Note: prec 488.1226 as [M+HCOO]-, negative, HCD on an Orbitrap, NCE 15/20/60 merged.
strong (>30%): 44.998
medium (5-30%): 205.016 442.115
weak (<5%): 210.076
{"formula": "C22H22ClN3O5", "smiles": "COc1cc(C(=O)NCCn2nc(-c3ccc(Cl)cc3)ccc2=O)cc(OC)c1OC"}
